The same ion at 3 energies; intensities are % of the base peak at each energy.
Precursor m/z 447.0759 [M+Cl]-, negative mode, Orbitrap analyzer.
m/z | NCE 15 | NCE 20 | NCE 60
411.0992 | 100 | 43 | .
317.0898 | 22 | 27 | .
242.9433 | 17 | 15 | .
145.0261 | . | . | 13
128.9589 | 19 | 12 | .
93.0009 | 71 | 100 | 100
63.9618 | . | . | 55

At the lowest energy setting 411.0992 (C19H18F3N2O3S-) is the base peak; at the highest, 93.0009 (C2H5O2S-) is.
fragments	411.0992 C19H18F3N2O3S-; 93.0009 C2H5O2S-; 63.9618 O2S-
formula	C19H19F3N2O3S
smiles	CCS(=O)(=O)N1CCCc2cc(NC(=O)c3ccccc3C(F)(F)F)ccc21
